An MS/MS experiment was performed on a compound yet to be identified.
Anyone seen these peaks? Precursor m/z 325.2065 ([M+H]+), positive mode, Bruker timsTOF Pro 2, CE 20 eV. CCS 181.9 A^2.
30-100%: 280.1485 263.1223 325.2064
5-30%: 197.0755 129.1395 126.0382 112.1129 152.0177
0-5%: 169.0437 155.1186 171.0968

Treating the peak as [M+H]+ leaves a neutral of 325.2065 - 1.0073 = 324.1992 Da.
Accurate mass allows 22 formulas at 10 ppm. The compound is C16H28N4OS (+2.6 ppm, 5 rings plus double bonds).
Main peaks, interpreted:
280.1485 C14H22N3OS+, loss of dimethylamine or ethylamine (C2H7N)
263.1223 C14H19N2OS+, loss of C2H10N2
197.0755 C9H13N2OS+, loss of C7H16N2
152.0177 C7H6NOS+, loss of C9H23N3
129.1395 C7H17N2+, loss of C9H12N2OS
126.0382 C6H8NS+, loss of C10H21N3O
112.1129 C7H14N+, loss of C9H15N3OS
Structural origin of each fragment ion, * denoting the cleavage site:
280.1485 *C(CNC(=O)NCC1(N)CCCCC1)c1cccs1
263.1223 *C(CNC(=O)NCC1(*)CCCCC1)c1cccs1
197.0755 *C(=O)NCC(c1cccs1)N(C)C
152.0177 *C(=O)NCC(*)c1cccs1
Spectrum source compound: CN(C)C(CNC(=O)NCC1(N)CCCCC1)c1cccs1, C16H28N4OS.
